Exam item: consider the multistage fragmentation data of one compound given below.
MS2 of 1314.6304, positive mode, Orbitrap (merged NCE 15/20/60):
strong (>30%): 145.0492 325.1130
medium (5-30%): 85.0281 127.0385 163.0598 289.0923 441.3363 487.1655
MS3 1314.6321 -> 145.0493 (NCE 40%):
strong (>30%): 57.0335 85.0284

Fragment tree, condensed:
C60H100NO30+ -(C54H91NO26)-> C6H9O4+
Question: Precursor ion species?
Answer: [M+NH4]+
Question: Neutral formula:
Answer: C60H96O30
Question: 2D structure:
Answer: CC1(C)CCC2(C(=O)OC3OC(COC4OC(CO)C(O)C(O)C4OC4OC(CO)C(O)C(O)C4O)C(O)C(OC4OC(CO)C(O)C(O)C4O)C3O)CCC3(C)C(=CCC4C5(C)CCC(O)C(C)(C(=O)OC6OC(CO)C(O)C(O)C6O)C5CCC43C)C2C1
